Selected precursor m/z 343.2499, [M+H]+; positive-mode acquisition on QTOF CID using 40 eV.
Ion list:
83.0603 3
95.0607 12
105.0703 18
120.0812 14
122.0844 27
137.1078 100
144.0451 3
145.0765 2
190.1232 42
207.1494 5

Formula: C20H30N4O
Smiles: CC(C)(C)c1n[nH]cc1CNCc1ccccc1CN1CCOCC1
